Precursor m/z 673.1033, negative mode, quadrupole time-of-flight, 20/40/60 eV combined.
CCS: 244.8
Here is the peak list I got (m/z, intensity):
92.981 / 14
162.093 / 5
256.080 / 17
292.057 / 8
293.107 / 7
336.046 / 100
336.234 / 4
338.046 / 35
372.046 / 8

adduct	[2M-H]-
neutral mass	337.0539
formula	C16H16ClNO3S
precursor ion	C32H31Cl2N2O6S2-
smiles	CN(Cc1ccc(Cl)s1)C(=O)CCc1ccc(C(=O)O)cc1
